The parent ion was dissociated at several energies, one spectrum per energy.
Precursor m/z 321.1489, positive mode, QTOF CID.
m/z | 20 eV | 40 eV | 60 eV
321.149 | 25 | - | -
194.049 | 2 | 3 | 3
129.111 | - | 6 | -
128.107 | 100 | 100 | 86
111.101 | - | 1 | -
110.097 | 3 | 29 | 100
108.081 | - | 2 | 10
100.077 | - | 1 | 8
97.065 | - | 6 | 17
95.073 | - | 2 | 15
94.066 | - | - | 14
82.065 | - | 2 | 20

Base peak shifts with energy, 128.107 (C7H14NO+) first, then 110.097 (C7H12N+) at the top of the ramp.
adduct	[M+H]+
formula	C16H21ClN4O
smiles	c1cc(-c2nnc(CN3CCCC(O)CC3)n2C)ccc1Cl
